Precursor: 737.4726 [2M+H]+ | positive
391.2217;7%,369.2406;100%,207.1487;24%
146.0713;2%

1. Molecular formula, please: C20H28N6O
2. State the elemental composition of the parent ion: C40H57N12O2+
3. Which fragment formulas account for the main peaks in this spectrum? 369.2406 C20H29N6O+; 207.1487 C12H19N2O+
4. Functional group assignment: amide; pyridine; pyrazole
5. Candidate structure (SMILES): CC(C)CCn1ncc(C(=O)NC(C)c2nnc3ccccn23)c1C(C)C
6. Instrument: Bruker timsTOF Pro 2
7. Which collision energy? 40 eV
8. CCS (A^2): 280.3
